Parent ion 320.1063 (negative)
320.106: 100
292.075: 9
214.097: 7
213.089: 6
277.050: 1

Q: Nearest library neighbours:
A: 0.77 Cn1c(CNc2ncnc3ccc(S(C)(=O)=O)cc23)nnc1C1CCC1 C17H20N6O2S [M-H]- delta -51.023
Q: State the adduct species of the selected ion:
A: [M-H]-
Q: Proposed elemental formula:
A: C15H19N3O3S
Q: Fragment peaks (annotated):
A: 292.075 C13H14N3O3S-, 214.097 C12H12N3O-, 213.089 C12H11N3O-
Q: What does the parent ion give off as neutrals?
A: C2H4 (ethylene) to 292.075
Q: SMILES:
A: CCCS(=O)(=O)Nc1cccc(-c2ccc(OCC)nn2)c1
Q: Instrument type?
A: Orbitrap ID-X
Q: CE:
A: 20% (normalized)
